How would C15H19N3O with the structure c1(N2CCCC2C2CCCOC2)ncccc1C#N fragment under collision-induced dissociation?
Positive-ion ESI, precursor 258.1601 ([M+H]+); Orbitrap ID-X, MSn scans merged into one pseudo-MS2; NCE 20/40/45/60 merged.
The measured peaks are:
[76.0181 13 C5H2N+; 78.0337 11 C5H4N+; 103.0290 11 C6H3N2+; 105.0446 11 C6H5N2+; 121.0396 16; 128.0494 7 C9H6N+; 132.0555 40 C7H6N3+; 145.0759 8 C9H9N2+; 146.0712 11 C8H8N3+; 155.0603 51 C10H7N2+; 172.0868 100 C10H10N3+; 258.1600 84 C15H20N3O+]
